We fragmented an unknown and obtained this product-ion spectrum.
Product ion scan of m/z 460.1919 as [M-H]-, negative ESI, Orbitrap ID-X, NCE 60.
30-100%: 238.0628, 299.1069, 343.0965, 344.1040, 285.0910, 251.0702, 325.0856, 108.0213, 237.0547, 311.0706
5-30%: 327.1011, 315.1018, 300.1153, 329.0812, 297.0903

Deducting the [M-H]- adduct from the precursor gives 460.1919 + 1.0073 = 461.1992 Da.
5 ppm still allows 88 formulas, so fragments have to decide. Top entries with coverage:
C23H37ClFNOS2 +0.6 ppm, 81%
C18H26F3N7O4 -1.4 ppm, 90%
C26H30F3NOS -1.8 ppm, 92%
C20H29F6NO4 -2.0 ppm, 81%
C28H28FNO4 -2.3 ppm, 100%
Peak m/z 108.0213 is consistent with C6H4O2-, a subformula of C28H28FNO4 but not of C26H30F3NOS.
The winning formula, C28H28FNO4, shows a -2.3 ppm deviation and RDBE 15.
Fragment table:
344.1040 C22H16O4-, loss of C6H11FN
343.0965 C22H15O4-, loss of C6H12FN
325.0856 C22H13O3-, loss of C6H14FNO
299.1069 C21H15O2-, loss of C7H12FNO2
285.0910 C20H13O2-, loss of C8H14FNO2
251.0702 C16H11O3-, loss of C12H16FNO
238.0628 C15H10O3-, loss of C13H17FNO
237.0547 C15H9O3-, loss of C13H18FNO
108.0213 C6H4O2-, loss of C22H23FNO2
Note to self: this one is CC1=C(c2cccc(O)c2)C(c2ccc(OCCN3CC(CF)C3)cc2)Oc2ccc(O)cc21, C28H28FNO4.
What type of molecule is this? Flavonoids / Hydroxyflavonoids
